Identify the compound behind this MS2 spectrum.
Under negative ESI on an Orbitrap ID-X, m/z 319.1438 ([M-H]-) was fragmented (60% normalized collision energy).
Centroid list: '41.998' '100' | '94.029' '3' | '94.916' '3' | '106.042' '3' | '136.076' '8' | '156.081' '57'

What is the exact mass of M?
320.1525
Ion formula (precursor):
C20H19N2O2-
Neutral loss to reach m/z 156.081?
C9H9NO2
Are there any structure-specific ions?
41.998 = cyanate
Which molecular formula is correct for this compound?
C20H20N2O2
List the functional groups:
amide; phenol; benzene ring
Suggested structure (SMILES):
O=C(NCCc1ccc(O)cc1)C(c1ccccc1)n1cccc1
